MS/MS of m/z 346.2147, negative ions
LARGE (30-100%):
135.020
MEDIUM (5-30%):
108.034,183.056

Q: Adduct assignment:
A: [M-H]-
Q: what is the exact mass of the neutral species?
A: 347.2209
Q: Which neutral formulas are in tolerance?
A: C12H29N9OS (+1.1 ppm), C19H29N3O3 (+3.1 ppm), C17H31F2N3S (+3.7 ppm), C9H27F2N9O3 (+4.3 ppm), C12H26FN9O2 (+7.6 ppm); 19 CHNOPSFCl formulas within 10 ppm
Q: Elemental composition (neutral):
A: C19H29N3O3
Q: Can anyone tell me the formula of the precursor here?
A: C19H28N3O3-
Q: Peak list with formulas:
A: 183.056 C11H7N2O-; 135.020 C6H3N2O2-; 108.034 C5H4N2O-
Q: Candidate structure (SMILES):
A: CCOC1(C(=O)Nc2ccc(OC3CCN(C)CC3)nc2)CCCC1
Q: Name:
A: 1-ethoxy-N-{6-[(1-methylpiperidin-4-yl)oxy]pyridin-3-yl}cyclopentane-1-carboxamide
Q: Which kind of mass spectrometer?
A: Bruker timsTOF Pro 2
Q: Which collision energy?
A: 60 eV
Q: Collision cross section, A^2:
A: 200.0
